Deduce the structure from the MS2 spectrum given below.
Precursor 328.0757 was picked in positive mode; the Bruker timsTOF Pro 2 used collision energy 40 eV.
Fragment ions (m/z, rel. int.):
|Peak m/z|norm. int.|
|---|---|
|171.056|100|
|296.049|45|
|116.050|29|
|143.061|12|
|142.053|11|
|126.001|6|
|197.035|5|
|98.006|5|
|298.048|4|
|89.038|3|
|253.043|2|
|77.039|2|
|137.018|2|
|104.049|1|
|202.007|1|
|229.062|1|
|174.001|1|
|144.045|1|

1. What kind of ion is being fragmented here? [M+H]+
2. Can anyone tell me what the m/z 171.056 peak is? C10H7N2O+
3. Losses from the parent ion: CH4O (methanol) to 296.049
4. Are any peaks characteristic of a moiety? 77.039 = phenyl
5. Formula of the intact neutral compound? C16H13N3O3S
6. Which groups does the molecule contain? ester, amide, methoxy, benzene ring, thiophene, pyrazole
7. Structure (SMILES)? COC(=O)c1cc(C(=O)Nc2ccsc2)n(-c2ccccc2)n1
8. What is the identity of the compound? methyl 1-phenyl-5-[(thiophen-3-yl)carbamoyl]-1H-pyrazole-3-carboxylate
